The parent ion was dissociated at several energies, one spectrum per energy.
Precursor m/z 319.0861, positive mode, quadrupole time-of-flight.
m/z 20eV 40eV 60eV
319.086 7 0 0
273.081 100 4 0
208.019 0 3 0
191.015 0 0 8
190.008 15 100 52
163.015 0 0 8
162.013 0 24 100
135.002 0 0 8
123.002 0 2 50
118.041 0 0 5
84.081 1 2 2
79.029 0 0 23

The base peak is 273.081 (C13H13N4OS+) when the collision energy is low and 162.013 (C7H4N3S+) when it is high.
adduct: [M+H]+
fragments: 273.081 C13H13N4OS+, 190.008 C8H4N3OS+, 162.013 C7H4N3S+, 123.002 C5H3N2S+, 79.029 C4H3N2+
formula: C14H14N4O3S
smiles: O=C(O)C1CCCCN1C(=O)c1csc(-c2ncccn2)n1
